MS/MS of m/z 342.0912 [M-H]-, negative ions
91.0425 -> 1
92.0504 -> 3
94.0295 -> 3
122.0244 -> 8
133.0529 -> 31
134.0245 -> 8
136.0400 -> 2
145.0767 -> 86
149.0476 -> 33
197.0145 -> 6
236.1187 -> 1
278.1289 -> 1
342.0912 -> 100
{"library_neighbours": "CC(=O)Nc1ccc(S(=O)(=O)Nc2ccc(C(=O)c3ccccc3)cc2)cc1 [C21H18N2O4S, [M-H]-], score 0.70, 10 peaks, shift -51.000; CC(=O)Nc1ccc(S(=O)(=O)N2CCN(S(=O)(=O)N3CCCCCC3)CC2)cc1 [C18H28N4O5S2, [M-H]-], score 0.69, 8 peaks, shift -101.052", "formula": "C17H17N3O3S", "fragments": "197.0145 C8H7NO3S-, 145.0767 C9H9N2-, 133.0529 C8H7NO-, 92.0504 C6H6N-", "smiles": "CC(=O)Nc1ccc(S(=O)(=O)n2cnc3cc(C)c(C)cc32)cc1", "instrument": "Orbitrap ID-X", "collision_energy": "merged NCE 20/45/60"}
